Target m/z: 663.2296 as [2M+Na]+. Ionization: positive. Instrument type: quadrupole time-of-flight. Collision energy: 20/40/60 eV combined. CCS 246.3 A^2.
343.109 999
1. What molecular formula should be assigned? C16H20N2O3S
